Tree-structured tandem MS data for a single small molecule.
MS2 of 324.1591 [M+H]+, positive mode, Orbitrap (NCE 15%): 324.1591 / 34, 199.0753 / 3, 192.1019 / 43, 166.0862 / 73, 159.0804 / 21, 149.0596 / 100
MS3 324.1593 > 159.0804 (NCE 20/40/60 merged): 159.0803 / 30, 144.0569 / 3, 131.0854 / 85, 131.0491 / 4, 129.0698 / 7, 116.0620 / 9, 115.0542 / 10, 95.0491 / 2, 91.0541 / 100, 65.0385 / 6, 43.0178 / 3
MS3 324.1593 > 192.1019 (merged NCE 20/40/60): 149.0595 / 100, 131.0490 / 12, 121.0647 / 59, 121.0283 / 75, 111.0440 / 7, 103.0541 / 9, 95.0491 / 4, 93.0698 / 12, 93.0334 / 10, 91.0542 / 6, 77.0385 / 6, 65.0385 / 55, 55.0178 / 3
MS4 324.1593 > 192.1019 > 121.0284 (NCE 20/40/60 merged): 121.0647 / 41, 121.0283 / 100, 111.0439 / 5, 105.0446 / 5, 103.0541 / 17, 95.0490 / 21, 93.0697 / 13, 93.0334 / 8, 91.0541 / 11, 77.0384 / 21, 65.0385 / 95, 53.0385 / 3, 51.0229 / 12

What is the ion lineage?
C20H22NO3+ -(C9H11NO2)-> C11H11O+
C20H22NO3+ -(C9H8O)-> C11H14NO2+ -(C4H9N)-> C7H5O2+
1. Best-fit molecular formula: C20H21NO3
2. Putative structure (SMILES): CCOc1ccccc1C(=O)NC(C)Cc1cc2ccccc2o1
3. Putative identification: N-[1-(1-benzofuran-2-yl)propan-2-yl]-2-ethoxybenzamide
